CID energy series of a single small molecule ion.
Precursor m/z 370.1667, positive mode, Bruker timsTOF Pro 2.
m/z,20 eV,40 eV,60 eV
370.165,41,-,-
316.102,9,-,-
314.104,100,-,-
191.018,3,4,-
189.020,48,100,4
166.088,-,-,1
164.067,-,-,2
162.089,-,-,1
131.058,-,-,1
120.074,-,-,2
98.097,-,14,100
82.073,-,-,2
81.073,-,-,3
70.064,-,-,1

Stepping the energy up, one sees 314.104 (C12H21NNaO5S+) lose its lead to 98.097 (C6H12N+).
Which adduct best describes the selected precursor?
[M+Na]+
What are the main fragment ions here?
314.104 C12H21NNaO5S+; 98.097 C6H12N+
State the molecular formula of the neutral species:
C16H29NO5S
Compound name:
rac-tert-butyl (2R,6R)-6-methyl-1-[2-(propane-2-sulfonyl)acetyl]piperidine-2-carboxylate
In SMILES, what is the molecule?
CC1CCCC(C(=O)OC(C)(C)C)N1C(=O)CS(=O)(=O)C(C)C
